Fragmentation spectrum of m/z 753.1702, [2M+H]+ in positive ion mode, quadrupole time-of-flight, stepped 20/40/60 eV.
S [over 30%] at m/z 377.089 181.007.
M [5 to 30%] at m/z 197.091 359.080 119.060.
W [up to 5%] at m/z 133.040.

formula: C14H15F3N4O3S
precursor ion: C28H31F6N8O6S2+
smiles: O=C1C(NS(=O)(=O)c2c[nH]c3ncccc23)CCCN1CC(F)(F)F
